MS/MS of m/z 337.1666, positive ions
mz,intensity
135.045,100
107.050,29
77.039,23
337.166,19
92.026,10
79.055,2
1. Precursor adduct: [M+H]+
2. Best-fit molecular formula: C19H20N4O2
3. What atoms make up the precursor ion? C19H21N4O2+
4. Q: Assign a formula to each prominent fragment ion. 135.045 C8H7O2+; 107.050 C7H7O+; 77.039 C6H5+
5. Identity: 5-[4-(3-methoxybenzoyl)-1,4-diazepan-1-yl]pyridine-2-carbonitrile
6. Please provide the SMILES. COc1cccc(C(=O)N2CCCN(c3ccc(C#N)nc3)CC2)c1
7. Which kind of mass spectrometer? Bruker timsTOF Pro 2
8. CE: stepped 20/40/60 eV
9. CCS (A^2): 178.4
